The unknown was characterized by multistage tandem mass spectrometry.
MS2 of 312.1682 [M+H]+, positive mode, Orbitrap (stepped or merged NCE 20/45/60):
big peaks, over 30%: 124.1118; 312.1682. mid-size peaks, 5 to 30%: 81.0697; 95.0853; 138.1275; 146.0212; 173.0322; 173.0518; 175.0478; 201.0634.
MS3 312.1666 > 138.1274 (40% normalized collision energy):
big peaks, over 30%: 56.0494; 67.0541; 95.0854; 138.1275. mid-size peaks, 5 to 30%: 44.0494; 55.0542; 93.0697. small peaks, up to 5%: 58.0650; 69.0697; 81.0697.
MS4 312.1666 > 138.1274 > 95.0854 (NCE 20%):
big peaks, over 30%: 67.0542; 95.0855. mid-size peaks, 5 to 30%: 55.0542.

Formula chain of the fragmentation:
C16H21F3N3+ -(C7H5F3N2)-> C9H16N+ -(C2H5N)-> C7H11+
Determine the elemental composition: C16H20F3N3. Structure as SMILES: FC(F)(F)c1cc(N2CC(N3CC4CCCC4C3)C2)ccn1.
